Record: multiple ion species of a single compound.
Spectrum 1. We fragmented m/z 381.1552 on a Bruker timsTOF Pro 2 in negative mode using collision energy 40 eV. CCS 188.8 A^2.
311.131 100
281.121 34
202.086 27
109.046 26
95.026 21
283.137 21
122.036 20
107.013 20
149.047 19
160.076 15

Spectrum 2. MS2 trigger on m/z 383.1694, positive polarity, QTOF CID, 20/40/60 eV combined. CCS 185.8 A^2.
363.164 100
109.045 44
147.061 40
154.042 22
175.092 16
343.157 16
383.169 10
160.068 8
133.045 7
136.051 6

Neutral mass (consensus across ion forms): 382.1625 from 381.1552 as [M-H]-; 382.1621 from 383.1694 as [M+H]+
Question: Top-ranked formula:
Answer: C18H21F3N4O2
Question: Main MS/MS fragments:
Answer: from the [M-H]- precursor, 311.131 C17H16FN4O-, 281.121 C16H14FN4-, 122.036 C5H4N3O-, 109.046 C7H6F-, 107.013 C6H3O2-
Question: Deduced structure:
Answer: Cn1ncc(NC(=O)N2CCC(CO)(Cc3ccc(F)cc3)C2)c1C(F)F
